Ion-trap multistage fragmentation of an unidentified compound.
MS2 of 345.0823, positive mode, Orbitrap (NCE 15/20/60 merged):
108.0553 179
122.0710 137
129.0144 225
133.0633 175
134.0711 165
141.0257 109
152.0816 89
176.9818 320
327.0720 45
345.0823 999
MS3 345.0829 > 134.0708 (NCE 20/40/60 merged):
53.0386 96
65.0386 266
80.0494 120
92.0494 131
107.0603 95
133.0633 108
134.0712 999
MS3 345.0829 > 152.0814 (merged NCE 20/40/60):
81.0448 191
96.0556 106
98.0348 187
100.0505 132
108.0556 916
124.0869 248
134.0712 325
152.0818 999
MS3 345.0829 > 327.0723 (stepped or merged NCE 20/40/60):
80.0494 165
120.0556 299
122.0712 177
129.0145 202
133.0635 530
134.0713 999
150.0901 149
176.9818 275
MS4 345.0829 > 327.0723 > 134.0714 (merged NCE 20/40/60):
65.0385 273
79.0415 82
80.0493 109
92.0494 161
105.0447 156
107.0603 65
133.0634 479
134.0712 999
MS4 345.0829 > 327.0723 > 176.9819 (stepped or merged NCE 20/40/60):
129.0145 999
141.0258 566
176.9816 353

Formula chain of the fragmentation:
C13H15F2N4O3S+ -(C6H7F2NO3S)-> C7H8N3+
C13H15F2N4O3S+ -(C6H5F2NO2S)-> C7H10N3O+
C13H15F2N4O3S+ -(H2O)-> C13H13F2N4O2S+ -(C6H5F2NO2S)-> C7H8N3+
C13H15F2N4O3S+ -(H2O)-> C13H13F2N4O2S+ -(C7H10N4)-> C6H3F2O2S+
- What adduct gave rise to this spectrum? [M+H]+
- Assigned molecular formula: C13H14F2N4O3S
- Can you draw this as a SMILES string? O=S(=O)(NCC1CCC(c2ncn[nH]2)O1)c1ccc(F)cc1F
